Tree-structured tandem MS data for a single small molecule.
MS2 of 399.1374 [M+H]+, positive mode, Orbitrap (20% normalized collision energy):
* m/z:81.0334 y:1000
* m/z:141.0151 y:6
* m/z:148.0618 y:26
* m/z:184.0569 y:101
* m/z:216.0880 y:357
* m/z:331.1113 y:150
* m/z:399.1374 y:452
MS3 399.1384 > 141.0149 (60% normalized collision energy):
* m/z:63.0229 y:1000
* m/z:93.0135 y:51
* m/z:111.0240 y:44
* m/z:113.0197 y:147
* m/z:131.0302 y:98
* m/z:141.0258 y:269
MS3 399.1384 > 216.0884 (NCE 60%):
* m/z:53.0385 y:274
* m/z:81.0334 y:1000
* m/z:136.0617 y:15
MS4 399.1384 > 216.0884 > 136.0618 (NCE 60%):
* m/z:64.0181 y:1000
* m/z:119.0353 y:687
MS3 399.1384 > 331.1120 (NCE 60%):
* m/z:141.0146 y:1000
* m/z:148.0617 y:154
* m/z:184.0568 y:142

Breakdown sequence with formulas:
C19H17F2N6O2+ -(C12H14N6O)-> C7H3F2O+
C19H17F2N6O2+ -(C9H7F2NO)-> C10H10N5O+ -(C5H4O)-> C5H6N5+
C19H17F2N6O2+ -(C4H4O)-> C15H13F2N6O+
1. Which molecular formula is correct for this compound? C19H16F2N6O2
2. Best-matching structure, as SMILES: O=C(NCCn1ncc2c(NCc3ccco3)ncnc21)c1ccc(F)cc1F
